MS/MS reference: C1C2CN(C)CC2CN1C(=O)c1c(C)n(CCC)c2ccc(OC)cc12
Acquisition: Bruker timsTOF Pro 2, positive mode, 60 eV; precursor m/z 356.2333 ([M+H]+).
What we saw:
dominant: [173.0478, 188.0712 [C11H10NO2+], 230.1186 [C14H16NO2+]]
intermediate: [117.0587, 145.0533, 160.0767 [C10H10NO+], 215.0947 [C13H13NO2+], 216.1026 [C13H14NO2+]]
minor: [125.1080 [C7H13N2+], 172.0400, 172.0764 [C11H10NO+], 187.0636 [C11H9NO2+]]
